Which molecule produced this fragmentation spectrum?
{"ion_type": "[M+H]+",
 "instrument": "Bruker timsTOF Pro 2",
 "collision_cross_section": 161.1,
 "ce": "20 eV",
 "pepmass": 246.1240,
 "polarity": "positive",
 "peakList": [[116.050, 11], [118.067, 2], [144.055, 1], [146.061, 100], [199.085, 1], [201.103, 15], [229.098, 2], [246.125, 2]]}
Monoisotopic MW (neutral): 245.1164
Formula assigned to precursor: C13H16N3O2+
Which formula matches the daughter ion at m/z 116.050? C8H6N+
Give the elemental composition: C13H15N3O2
Which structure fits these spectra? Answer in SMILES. COc1cc(C#N)ccc1CNC1(C(N)=O)CC1
